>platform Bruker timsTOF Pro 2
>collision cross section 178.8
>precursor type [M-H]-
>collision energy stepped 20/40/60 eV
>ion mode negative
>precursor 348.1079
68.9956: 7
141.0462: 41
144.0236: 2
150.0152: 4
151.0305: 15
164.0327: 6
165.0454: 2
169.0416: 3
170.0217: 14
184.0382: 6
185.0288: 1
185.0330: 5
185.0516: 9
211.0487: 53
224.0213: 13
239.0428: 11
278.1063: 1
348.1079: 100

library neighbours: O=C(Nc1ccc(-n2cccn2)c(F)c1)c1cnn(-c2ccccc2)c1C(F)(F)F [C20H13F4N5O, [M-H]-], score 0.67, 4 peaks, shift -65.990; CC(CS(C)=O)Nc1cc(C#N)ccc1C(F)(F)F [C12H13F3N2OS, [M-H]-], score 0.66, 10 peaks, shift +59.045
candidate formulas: C11H20N5O6P (+0.2 ppm), C16H14F3N5O (+0.4 ppm), C13H15F4N5O2 (-2.9 ppm), C12H23Cl2F2N3O2 (+4.7 ppm); 81 CHNOPSFCl formulas within 10 ppm
formula: C16H14F3N5O
precursor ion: C16H13F3N5O-
fragments: 211.0487 C10H6F3N2-; 185.0516 C11H6FN2-; 170.0217 C8H3F3N-; 151.0305 C10H3N2-; 141.0462 C9H5N2-
smiles: Cn1cc(N2CCC(Nc3ccc(C(F)(F)F)c(C#N)c3)C2=O)cn1
name: 5-{[1-(1-methyl-1H-pyrazol-4-yl)-2-oxopyrrolidin-3-yl]amino}-2-(trifluoromethyl)benzonitrile
